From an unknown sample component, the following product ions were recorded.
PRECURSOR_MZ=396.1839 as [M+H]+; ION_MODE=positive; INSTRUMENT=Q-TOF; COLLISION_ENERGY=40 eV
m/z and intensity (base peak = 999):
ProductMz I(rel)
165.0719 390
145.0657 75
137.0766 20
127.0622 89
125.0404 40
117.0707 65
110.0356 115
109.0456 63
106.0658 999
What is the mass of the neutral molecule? 395.1758. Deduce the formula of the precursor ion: C21H23FN5O2+. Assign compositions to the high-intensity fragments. 165.0719 C10H10FO+, 125.0404 C7H6FO+, 109.0456 C7H6F+. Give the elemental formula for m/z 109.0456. C7H6F+. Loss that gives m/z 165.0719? C11H13N5O. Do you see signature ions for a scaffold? 109.0456 = fluorobenzyl. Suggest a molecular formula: C21H22FN5O2. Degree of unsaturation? 13. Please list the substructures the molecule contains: urea; benzene ring; pyridine; pyrazole; aryl fluoride. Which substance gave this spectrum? 1-(9-fluoro-2,3,4,5-tetrahydro-1-benzoxepin-5-yl)-3-{1-[2-(pyridin-4-yl)ethyl]-1H-pyrazol-3-yl}urea. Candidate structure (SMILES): O=C(Nc1ccn(CCc2ccncc2)n1)NC1CCCOc2c(F)cccc21.
